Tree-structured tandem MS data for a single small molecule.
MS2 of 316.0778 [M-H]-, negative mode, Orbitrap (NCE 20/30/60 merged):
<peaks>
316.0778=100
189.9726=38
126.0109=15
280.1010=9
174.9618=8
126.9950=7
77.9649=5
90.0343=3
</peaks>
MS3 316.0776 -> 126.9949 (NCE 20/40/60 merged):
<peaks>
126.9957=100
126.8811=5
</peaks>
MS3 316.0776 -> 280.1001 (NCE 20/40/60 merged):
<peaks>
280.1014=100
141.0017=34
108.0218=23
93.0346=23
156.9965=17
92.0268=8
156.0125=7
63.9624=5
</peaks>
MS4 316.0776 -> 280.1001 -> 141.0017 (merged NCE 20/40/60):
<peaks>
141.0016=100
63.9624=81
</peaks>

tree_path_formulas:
C14H19ClNO3S- -(ClH)-> C14H18NO3S- -(C8H13NO)-> C6H5O2S-
formula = C14H20ClNO3S
smiles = c1cccc(S(=O)(=O)NCC(O)C2CCCCC2)c1Cl
